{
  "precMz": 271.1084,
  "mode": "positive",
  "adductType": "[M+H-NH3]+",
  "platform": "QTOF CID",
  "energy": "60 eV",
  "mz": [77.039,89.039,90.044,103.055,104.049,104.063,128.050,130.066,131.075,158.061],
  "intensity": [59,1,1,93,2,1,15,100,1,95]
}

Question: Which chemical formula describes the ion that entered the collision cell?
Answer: C15H15N2O3+
Question: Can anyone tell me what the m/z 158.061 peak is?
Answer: C10H8NO+
Question: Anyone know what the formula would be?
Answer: C15H17N3O3
Question: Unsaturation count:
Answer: 9
Question: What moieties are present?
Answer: amide, benzene ring, indole, morpholine
Question: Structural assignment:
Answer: Cn1cc(C(=O)N2CCOCC2C(N)=O)c2ccccc21
